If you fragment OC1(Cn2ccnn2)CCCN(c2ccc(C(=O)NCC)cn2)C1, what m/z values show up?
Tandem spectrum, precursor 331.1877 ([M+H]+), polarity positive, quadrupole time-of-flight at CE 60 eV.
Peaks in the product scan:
m/z 228.1134 : 365 C13H14N3O+ | 204.1133 : 443 C11H14N3O+ | 178.0984 : 519 C9H12N3O+ | 172.1000 : 668 C11H12N2+ | 171.0925 : 656 C11H11N2+ | 159.0566 : 356 C9H7N2O+ | 157.0769 : 392 C10H9N2+ | 144.0710 : 999 | 133.0765 : 574 C8H9N2+ | 132.0688 : 358 C8H8N2+ | 131.0614 : 609 C8H7N2+ | 121.0405 : 765 C6H5N2O+ | 97.0657 : 423 C6H9O+ | 94.0664 : 403 C6H8N+ | 78.0348 : 625 C5H4N+
Ion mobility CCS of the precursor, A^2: 179.8
